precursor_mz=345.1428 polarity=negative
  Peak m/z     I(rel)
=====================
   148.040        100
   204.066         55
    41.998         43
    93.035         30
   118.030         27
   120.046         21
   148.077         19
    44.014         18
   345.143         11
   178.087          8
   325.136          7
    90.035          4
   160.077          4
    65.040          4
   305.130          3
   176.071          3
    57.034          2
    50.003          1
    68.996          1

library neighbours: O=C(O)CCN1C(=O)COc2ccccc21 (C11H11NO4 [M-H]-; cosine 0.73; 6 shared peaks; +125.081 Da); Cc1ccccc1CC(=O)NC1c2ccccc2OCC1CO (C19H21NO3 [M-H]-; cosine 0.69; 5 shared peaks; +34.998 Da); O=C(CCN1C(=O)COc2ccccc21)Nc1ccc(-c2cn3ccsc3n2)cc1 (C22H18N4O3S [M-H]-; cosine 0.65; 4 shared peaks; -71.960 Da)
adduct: [M-H]-
formula: C16H21F3N2O3
rdbe: 6
smiles: CC(C)C(NC(=O)NC1c2ccccc2OCC1CO)C(F)(F)F
instrument: Orbitrap ID-X, MSn scans merged into one pseudo-MS2
collision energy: merged NCE 15/20/40/60
